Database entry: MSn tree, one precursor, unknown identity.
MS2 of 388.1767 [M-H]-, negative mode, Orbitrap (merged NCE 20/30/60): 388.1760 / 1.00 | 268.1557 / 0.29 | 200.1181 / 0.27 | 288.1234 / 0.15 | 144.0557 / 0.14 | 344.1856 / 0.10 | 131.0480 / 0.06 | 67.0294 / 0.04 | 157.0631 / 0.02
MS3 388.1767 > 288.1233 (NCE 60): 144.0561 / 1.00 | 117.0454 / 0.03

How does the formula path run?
C22H22N5O2- -(C5H8O2)-> C17H14N5-
Question: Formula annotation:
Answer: C22H23N5O2
Question: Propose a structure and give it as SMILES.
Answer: O=C(O)c1cccc(Nc2ccnc(Nc3ccc(N4CCCCC4)cc3)n2)c1
